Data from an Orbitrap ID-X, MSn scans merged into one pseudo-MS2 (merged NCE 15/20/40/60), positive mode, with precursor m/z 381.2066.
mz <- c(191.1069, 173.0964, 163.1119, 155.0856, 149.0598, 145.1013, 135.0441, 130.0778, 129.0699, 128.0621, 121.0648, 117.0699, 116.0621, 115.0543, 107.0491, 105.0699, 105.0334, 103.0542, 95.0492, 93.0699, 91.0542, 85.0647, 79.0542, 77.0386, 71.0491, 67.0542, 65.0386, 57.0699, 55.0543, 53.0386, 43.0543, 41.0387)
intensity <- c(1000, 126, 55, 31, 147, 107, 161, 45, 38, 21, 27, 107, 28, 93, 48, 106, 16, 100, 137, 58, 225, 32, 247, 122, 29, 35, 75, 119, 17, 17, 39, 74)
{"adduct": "[M+H]+", "neutral_mass": "380.1988", "candidate_formulas": "C24H28O4 (+1.5 ppm), C21H29FO5 (-1.5 ppm), C14H29FN6O3S (-3.3 ppm), C22H33FS2 (-3.8 ppm), C15H33N4O3PS (-4.7 ppm); 29 CHNOPSFCl formulas within 5 ppm", "formula": "C24H28O4", "fragments": "191.1069 C12H15O2+; 91.0542 C7H7+; 79.0542 C6H7+", "rdbe": "11", "class": "Dihydrofurans / Furanones", "np_class": "Polyketides > Cyclic polyketides > Phthalide derivatives", "name": "Levistilide A", "smiles": "CCCC=C1OC(=O)C2=C1CCC1C3C=C4C(=O)OC(=CCCC)C4(CC3)C21", "main_genus": "Ligusticum"}
